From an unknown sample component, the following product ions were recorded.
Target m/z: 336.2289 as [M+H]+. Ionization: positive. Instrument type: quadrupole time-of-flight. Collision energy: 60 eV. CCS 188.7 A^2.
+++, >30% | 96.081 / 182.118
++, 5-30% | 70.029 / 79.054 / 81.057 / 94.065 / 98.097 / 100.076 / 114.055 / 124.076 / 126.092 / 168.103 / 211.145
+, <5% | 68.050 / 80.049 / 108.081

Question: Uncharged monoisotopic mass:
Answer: 335.2209
Question: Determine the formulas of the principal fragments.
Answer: 211.145 C11H19N2O2+; 182.118 C10H16NO2+; 168.103 C9H14NO2+; 126.092 C7H12NO+; 114.055 C5H8NO2+; 100.076 C5H10NO+; 96.081 C6H10N+; 94.065 C6H8N+
Question: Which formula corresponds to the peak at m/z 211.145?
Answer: C11H19N2O2+
Question: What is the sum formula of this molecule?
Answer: C18H29N3O3
Question: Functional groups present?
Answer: amide, tertiary amine, piperidine, morpholine
Question: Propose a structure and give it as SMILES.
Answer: CC(C)(C)c1cnc(CN2CCC(C(=O)N3CCOCC3)CC2)o1
